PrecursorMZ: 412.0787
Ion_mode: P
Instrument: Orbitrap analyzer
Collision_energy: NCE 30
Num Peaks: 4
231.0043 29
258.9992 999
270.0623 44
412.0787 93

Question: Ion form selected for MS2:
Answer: [M+H]+
Question: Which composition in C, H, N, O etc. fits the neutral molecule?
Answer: C20H17N3O3S2
Question: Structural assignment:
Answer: c1(NC(=O)c2sc3nc(-c4cccs4)ccc3c2N)cc(OC)ccc1OC
Question: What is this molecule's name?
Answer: 3-amino-N-(2,5-dimethoxyphenyl)-6-(2-thienyl)thieno[2,3-b]pyridine-2-carboxamide
